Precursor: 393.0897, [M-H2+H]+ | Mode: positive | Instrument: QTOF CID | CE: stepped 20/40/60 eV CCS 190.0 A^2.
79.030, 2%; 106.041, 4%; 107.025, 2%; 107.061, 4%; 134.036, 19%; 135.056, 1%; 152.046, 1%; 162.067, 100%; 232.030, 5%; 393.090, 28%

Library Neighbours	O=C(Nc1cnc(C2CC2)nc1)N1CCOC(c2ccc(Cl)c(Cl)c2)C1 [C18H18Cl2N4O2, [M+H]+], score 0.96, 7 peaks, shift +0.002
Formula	C18H20Cl2N4O2
Fragments	232.030 C10H12Cl2NO+, 162.067 C8H8N3O+, 134.036 C6H4N3O+
Smiles	O=C(Nc1cnn(CC2CC2)c1)N1CCOC(c2ccc(Cl)c(Cl)c2)C1
Name	N-[1-(cyclopropylmethyl)-1H-pyrazol-4-yl]-2-(3,4-dichlorophenyl)morpholine-4-carboxamide
